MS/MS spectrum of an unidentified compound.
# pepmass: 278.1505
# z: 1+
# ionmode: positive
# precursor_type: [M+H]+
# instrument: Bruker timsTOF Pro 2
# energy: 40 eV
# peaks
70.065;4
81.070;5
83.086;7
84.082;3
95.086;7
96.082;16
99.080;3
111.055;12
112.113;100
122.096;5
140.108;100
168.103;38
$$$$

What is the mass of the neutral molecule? 277.1426
Q: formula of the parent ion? C14H20N3O3+
Assign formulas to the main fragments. 168.103 C9H14NO2+; 140.108 C8H14NO+; 112.113 C7H14N+; 111.055 C5H7N2O+; 96.082 C6H10N+
Fragment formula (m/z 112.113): C7H14N+
How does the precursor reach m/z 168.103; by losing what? C5H6N2O
Which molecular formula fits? C14H19N3O3
Calc. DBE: 7
Which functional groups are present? amide, lactam, phenol, pyridine
Name: N-(3-hydroxypyridin-2-yl)-2-(2-oxoazocan-1-yl)acetamide
Resolved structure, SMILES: N(C(=O)CN1CCCCCCC1=O)c1ncccc1O
